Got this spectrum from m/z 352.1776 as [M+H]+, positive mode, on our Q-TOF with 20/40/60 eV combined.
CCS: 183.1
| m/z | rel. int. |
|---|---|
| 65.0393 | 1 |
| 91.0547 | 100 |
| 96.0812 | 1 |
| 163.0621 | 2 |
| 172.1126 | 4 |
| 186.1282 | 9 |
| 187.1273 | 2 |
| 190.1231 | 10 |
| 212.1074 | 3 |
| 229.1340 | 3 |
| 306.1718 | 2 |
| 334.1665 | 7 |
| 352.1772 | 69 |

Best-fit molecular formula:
C19H21N5O2
What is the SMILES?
OC1(Cc2nc(-c3ccncn3)no2)CCCN(Cc2ccccc2)C1
